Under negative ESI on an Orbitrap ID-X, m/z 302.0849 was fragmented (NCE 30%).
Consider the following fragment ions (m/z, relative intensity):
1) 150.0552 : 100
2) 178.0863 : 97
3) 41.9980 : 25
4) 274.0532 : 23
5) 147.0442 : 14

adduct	[M-H]-
neutral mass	303.0929
precursor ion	C16H16NO3S-
fragments	274.0532 C14H12NO3S-; 178.0863 C10H12NO2-; 150.0552 C8H8NO2-; 147.0442 C9H7O2-; 41.9980 CNO-
formula	C16H17NO3S
rdbe	9
groups	amide, alcohol, benzene ring, thiophene
smiles	O=C(Cc1cccs1)NCC1(O)CCOc2ccccc21
